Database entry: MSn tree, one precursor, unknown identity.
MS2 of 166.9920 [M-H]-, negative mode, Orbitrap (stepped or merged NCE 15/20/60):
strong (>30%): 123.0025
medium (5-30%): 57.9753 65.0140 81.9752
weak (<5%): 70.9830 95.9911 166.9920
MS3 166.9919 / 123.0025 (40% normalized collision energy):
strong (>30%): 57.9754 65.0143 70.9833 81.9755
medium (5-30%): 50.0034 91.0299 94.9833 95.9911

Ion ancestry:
C6H3N2O2S-, minus CO2 gives C5H3N2S-
FORMULA: C6H4N2O2S
SMILES: O=C(O)c1csc2cncn12
